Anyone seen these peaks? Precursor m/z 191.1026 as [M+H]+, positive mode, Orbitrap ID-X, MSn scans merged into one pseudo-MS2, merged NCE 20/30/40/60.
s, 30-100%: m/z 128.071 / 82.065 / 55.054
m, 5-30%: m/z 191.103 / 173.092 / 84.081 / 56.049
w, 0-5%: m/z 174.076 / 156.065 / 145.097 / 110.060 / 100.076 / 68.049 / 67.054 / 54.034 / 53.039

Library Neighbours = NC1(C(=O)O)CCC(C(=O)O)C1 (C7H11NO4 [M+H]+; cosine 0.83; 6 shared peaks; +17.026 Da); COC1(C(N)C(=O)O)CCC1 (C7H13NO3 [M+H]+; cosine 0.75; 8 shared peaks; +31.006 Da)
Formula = C7H14N2O4
Fragments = 174.076 C7H12NO4+; 173.092 C7H13N2O3+; 128.071 C6H10NO2+; 84.081 C5H10N+; 82.065 C5H8N+; 56.049 C3H6N+; 55.054 C4H7+
Class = Organic acids and derivatives > Carboxylic acids and derivatives
Np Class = Amino acids and Peptides / Small peptides
Groups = carboxylic acid; primary amine
Smiles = NC(CCCC(N)C(=O)O)C(=O)O
Name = 2,6-Diaminopimelic acid
